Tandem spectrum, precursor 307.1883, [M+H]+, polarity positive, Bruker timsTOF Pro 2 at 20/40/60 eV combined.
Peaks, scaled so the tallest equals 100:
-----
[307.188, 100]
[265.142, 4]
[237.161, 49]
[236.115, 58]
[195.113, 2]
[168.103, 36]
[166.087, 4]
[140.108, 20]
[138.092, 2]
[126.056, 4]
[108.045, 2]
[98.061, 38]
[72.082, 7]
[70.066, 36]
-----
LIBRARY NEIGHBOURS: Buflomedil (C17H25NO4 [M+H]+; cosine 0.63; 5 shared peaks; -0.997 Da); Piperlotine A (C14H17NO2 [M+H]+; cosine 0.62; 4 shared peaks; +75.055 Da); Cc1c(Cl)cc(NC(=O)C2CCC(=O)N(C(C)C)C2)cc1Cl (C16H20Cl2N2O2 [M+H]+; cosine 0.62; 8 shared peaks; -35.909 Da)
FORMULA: C14H22N6O2
SMILES: n1nn[nH]c1C1CCCN1C(=O)C1CCC(=O)N(C(C)C)C1
